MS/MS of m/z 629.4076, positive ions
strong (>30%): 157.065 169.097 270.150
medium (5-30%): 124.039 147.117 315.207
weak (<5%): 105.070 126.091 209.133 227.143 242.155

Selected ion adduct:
[2M+H]+
Best-fit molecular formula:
C19H26N2O2
Give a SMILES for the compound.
N(C)(C)Cc1ccc(C(=O)NC(C)(CCC)c2ccccc2)o1
Identity:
5-[(dimethylamino)methyl]-N-(2-phenylpentan-2-yl)furan-2-carboxamide
Instrument:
Bruker timsTOF Pro 2
Collision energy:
40 eV
Collision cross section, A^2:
246.0
